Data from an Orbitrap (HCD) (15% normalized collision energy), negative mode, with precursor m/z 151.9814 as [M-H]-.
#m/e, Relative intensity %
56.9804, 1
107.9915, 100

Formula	C6H3NO2S
Precursor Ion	C6H2NO2S-
Smiles	c1c(C#N)csc1C(=O)O
